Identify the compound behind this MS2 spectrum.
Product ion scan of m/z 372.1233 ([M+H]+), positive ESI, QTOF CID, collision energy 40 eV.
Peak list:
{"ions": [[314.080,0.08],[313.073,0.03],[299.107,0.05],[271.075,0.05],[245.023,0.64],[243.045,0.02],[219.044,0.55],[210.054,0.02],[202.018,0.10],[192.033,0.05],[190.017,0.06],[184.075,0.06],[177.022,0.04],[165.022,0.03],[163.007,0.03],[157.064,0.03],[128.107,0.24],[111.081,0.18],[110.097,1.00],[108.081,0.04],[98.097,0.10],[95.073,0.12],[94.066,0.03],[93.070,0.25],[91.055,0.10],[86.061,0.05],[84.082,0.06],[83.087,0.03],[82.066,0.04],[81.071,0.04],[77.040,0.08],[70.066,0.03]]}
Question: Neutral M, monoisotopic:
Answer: 371.1149
Question: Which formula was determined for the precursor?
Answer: C18H19ClN5O2+
Question: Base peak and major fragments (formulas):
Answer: 245.023 C11H6ClN4O+, 128.107 C7H14NO+, 111.081 C7H11O+, 110.097 C7H12N+, 93.070 C7H9+
Question: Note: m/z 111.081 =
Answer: C7H11O+
Question: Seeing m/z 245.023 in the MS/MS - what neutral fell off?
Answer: C7H13NO
Question: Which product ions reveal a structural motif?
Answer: 77.040 = phenyl
Question: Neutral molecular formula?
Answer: C18H18ClN5O2
Question: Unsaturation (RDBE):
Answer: 12
Question: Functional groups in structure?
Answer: nitrile, urea, benzene ring, pyrazole, aryl chloride
Question: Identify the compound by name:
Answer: 1-[1-(4-chloro-2-cyanophenyl)-1H-pyrazol-3-yl]-3-{2,2-dimethyl-3-oxabicyclo[3.1.0]hexan-1-yl}urea
Question: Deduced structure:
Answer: c1cn(-c2ccc(Cl)cc2C#N)nc1NC(=O)NC12CC1COC2(C)C
